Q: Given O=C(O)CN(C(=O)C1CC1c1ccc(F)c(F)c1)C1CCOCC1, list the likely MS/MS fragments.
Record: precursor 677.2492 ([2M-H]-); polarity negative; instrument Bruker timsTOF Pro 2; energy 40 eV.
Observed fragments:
strong (>30%): 338.121 [C17H18F2NO4-]
medium (5-30%): 294.131 [C16H18F2NO2-]
Collision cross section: 249.8
